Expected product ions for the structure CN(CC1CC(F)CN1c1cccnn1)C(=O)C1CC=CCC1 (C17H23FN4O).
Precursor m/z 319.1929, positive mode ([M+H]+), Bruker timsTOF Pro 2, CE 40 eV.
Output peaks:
79.0544=39(C6H7+)  81.0698=150(C6H9+)  96.0809=236(C6H10N+)  160.0874=257(C9H10N3+)
180.0938=1000(C9H11FN3+)  211.1357=78(C10H16FN4+)
Ion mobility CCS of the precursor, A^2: 175.0
